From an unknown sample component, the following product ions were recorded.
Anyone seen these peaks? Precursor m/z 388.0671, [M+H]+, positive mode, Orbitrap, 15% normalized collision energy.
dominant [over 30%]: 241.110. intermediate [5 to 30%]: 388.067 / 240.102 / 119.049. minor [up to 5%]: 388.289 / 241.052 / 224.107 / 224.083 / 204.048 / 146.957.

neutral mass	387.0599
precursor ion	C19H18NO4S2+
fragments	241.110 C15H15NO2+; 240.102 C15H14NO2+; 224.083 C15H12O2+; 119.049 C8H7O+
formula	C19H17NO4S2
rdbe	12
groups	amide; methoxy; sulfonamide; benzene ring; thiophene
smiles	c1(C)ccccc1C(=O)N(c1ccc(OC)cc1)S(=O)(=O)c1cccs1
